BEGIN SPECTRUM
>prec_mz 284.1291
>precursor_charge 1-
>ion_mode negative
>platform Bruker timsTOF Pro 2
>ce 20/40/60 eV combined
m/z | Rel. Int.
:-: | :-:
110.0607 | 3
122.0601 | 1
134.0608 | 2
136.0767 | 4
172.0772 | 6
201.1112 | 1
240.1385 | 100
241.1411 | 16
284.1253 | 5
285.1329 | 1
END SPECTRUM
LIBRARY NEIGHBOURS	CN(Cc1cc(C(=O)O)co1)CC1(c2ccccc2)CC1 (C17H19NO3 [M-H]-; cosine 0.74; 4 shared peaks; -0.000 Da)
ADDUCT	[M-H]-
FORMULA	C17H19NO3
FRAGMENTS	240.1385 C16H18NO-, 172.0772 C11H10NO-, 136.0767 C8H10NO-, 110.0607 C6H8NO-
RDBE	9
SMILES	CC(c1ccc(C(=O)O)o1)N1CCC(c2ccccc2)C1
